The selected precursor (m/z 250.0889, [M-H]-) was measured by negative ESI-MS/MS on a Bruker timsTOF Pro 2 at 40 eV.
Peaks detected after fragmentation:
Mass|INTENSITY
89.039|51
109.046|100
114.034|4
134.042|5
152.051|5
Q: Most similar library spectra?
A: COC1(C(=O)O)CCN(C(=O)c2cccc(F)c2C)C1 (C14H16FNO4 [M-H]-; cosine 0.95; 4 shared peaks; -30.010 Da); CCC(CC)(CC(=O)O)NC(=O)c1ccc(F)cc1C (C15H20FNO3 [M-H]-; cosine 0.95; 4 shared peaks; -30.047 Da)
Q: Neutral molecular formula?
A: C13H14FNO3
Q: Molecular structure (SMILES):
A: Cc1ccc(C(=O)N2CCC(C(=O)O)C2)cc1F
